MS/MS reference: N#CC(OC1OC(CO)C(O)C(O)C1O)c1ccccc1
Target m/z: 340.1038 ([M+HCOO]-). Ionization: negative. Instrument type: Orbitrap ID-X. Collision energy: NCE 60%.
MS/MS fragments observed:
Ion m/z  RelativeIntensity  Ion
44.998  100.0  CHO2-
55.019  2.2  C3H3O-
59.014  2.6  C2H3O2-
71.014  7.5  C3H3O2-
73.029  2.6  C3H5O2-
85.029  5.0  C4H5O2-
101.024  2.1  C4H5O3-
